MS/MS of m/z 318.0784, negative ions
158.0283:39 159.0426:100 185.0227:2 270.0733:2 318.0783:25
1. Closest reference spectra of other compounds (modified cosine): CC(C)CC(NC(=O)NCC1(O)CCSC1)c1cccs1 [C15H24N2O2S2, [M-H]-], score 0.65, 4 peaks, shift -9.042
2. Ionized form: [M-H]-
3. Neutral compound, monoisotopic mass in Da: 319.0854
4. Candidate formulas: C14H16F3NO2S (+0.9 ppm), C11H14F5NO4 (+4.3 ppm), C9H11F2N7O4 (+5.1 ppm), C8H19ClFN5O3S (-7.6 ppm), C12H10FN7O3 (+8.7 ppm); 64 CHNOPSFCl formulas within 10 ppm
5. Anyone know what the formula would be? C14H16F3NO2S
6. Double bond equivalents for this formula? 6
7. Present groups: amide; alcohol; thioether; benzene ring; trifluoromethyl
8. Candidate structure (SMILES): O=C(Cc1ccc(C(F)(F)F)cc1)NCC1(O)CCSC1
9. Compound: N-[(3-hydroxythiolan-3-yl)methyl]-2-[4-(trifluoromethyl)phenyl]acetamide
10. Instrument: Bruker timsTOF Pro 2
11. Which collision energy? 20/40/60 eV combined
12. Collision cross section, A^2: 179.6
